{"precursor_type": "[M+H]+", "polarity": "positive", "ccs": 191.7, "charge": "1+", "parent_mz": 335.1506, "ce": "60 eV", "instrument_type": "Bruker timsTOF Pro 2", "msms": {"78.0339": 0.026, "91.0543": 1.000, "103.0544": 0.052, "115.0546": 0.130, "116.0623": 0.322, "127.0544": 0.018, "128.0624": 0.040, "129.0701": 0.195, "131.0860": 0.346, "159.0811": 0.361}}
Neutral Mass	334.1430
Precursor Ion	C19H19N4O2+
Diagnostic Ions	91.0543 = benzyl/tropylium
Formula	C19H18N4O2
Rdbe	13
Smiles	O=C(NCc1nc(-c2ccccn2)no1)c1ccc2c(c1)CCCC2
Name	N-{[3-(pyridin-2-yl)-1,2,4-oxadiazol-5-yl]methyl}-5,6,7,8-tetrahydronaphthalene-2-carboxamide
